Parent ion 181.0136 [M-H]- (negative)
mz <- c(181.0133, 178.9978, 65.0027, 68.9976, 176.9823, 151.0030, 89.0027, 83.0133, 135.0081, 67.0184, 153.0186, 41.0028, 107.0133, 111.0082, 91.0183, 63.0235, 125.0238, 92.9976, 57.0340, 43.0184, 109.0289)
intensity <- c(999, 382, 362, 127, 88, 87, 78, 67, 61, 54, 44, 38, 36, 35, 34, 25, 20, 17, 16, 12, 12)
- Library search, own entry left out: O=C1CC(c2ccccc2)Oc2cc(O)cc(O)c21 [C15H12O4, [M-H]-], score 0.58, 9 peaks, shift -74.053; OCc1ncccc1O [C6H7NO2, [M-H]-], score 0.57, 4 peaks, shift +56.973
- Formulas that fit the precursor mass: C6H8F2O2S (-2.4 ppm), C8H6O5 (-3.6 ppm), C9H7FOS (+3.9 ppm)
- Which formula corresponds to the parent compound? C8H6O5
- Formula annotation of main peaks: 151.0030 C7H3O4-, 135.0081 C7H3O3-, 89.0027 C6HO-
- Compound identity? 2,4,6-Trihydroxyisophthalaldehyde
- Proposed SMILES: O=Cc1c(O)cc(O)c(C=O)c1O
- Source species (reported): Eucalyptus globulus, Bruguiera sexangula, Bruguiera exaristata
- Instrument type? Orbitrap ID-X
- CE: stepped or merged NCE 20/45/60
